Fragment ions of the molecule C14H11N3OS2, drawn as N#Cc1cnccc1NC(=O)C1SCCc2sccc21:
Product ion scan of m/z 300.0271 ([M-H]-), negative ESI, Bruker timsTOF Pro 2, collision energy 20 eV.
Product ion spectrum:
118.041	32	C6H4N3-
155.000	11	C7H7S2-
180.979	7	C8H5OS2-
190.008	3	C8H4N3OS-
223.034	33	C13H7N2S-
257.022	17	C13H9N2S2-
300.028	100	C14H10N3OS2-
